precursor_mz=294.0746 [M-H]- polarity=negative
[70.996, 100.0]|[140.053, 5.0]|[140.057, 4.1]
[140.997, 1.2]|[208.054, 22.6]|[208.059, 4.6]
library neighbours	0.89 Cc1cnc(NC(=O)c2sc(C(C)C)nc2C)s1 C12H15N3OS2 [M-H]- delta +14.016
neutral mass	295.0813
formula	C13H17N3OS2
fragments	140.053 C7H10NS-
smiles	Cc1nc(NC(=O)c2sc(C(C)C)nc2C)sc1C
instrument	Bruker timsTOF Pro 2
collision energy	40 eV
ccs	176.9
